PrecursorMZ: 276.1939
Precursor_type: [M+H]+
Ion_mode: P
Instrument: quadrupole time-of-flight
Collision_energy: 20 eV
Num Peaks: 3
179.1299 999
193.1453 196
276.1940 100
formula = C13H21N7
rdbe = 7
smiles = CCn1ncnc1CN1CCCCC1c1n[nH]c(C)n1
name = 1-[(1-ethyl-1H-1,2,4-triazol-5-yl)methyl]-2-(5-methyl-1H-1,2,4-triazol-3-yl)piperidine
